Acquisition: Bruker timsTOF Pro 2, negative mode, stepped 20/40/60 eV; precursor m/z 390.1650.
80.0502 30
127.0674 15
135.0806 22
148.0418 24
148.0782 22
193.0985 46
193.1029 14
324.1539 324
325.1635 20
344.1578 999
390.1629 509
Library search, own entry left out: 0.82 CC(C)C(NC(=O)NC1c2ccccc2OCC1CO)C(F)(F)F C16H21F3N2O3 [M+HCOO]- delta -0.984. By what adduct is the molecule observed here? [M+HCOO]-. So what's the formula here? C16H22F3N3O2. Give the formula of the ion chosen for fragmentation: C17H23F3N3O4-. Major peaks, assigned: 344.1578 C16H21F3N3O2-, 193.0985 C10H13N2O2-. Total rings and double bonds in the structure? 6. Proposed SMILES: CCOc1cccc(CNC(=O)NC2CCN(CC(F)(F)F)C2)c1.
